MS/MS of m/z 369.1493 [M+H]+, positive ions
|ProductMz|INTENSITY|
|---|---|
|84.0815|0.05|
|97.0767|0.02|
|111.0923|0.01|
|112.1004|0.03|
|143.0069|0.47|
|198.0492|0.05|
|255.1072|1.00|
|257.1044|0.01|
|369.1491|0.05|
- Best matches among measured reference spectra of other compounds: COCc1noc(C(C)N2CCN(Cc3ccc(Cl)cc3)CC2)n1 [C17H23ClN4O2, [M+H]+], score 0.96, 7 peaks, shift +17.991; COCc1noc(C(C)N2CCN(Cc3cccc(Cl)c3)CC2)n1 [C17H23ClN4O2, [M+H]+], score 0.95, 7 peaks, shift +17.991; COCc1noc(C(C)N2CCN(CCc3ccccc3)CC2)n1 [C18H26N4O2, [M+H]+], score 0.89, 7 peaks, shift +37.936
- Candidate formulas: C17H22ClFN4O2 (+1.3 ppm), C13H15F3N10 (-3.5 ppm), C15H26FO7P (+5.4 ppm), C12H24F4N2O4S (+7.4 ppm), C15H21ClF4N4 (+8.0 ppm); 97 CHNOPSFCl formulas within 10 ppm
- Identify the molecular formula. C17H22ClFN4O2
- Which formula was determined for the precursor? C17H23ClFN4O2+
- Top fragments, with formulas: 255.1072 C13H17ClFN2+, 198.0492 C10H10ClFN+, 143.0069 C7H5ClF+, 112.1004 C6H12N2+, 84.0815 C5H10N+
- Structure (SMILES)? C1CN(C(C)c2nc(COC)no2)CCN1Cc1ccc(F)cc1Cl
- Instrument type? Bruker timsTOF Pro 2
- Which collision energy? stepped 20/40/60 eV
- CCS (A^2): 182.0
